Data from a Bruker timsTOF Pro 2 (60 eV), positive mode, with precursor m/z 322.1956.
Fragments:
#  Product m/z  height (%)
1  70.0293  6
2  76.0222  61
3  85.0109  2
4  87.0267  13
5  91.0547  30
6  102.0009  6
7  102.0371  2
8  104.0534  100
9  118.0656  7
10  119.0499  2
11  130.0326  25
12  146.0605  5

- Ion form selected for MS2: [M+H]+
- Elemental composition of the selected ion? C17H28N3OS+
- Lost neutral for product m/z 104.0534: C13H18N2O
- What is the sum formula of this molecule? C17H27N3OS
- Detected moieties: tertiary amine, urea, thioether, benzene ring
- Annotation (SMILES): CCN(CC)Cc1ccc(CNC(=O)N2CCSCC2)cc1
